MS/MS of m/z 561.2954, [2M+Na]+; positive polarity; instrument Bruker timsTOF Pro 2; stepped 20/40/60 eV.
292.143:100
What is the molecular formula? C16H19N3O. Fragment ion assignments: 292.143 C16H19N3NaO+.
